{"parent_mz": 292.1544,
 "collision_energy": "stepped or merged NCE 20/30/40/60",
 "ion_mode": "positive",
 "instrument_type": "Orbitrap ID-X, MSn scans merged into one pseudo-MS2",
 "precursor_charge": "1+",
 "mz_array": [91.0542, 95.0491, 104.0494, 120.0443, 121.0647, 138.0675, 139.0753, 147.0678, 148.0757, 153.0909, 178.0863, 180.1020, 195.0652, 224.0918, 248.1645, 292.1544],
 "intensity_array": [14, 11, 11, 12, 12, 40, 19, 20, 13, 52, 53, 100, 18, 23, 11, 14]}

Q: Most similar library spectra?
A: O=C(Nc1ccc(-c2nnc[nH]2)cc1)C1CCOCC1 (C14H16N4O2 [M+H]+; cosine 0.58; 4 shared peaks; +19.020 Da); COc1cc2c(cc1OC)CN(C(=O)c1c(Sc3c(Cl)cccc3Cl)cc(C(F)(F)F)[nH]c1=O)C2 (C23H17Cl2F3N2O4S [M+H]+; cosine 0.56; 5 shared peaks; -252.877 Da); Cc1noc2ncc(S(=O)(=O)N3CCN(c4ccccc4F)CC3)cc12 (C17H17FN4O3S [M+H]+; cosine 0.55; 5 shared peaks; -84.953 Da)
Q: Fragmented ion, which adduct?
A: [M+H]+
Q: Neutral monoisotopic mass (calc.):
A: 291.1471
Q: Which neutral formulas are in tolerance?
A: C16H21NO4 (+0.2 ppm), C13H22FNO5 (-3.7 ppm), C10H22N5O3P (+3.8 ppm), C9H18F5N5 (-3.8 ppm), C11H21F4NO3 (+4.7 ppm); 10 CHNOPSFCl formulas within 5 ppm
Q: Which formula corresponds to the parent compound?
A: C16H21NO4
Q: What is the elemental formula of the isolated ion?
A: C16H22NO4+
Q: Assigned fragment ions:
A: 224.0918 C11H14NO4+; 195.0652 C10H11O4+; 180.1020 C10H14NO2+; 178.0863 C10H12NO2+; 153.0909 C9H13O2+; 147.0678 C9H9NO+; 139.0753 C8H11O2+; 138.0675 C8H10O2+
Q: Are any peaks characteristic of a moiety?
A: 91.0542 = benzyl/tropylium
Q: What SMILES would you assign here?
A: COc1cc(OC)cc(C(C(=O)O)N2CC=C(C)CC2)c1
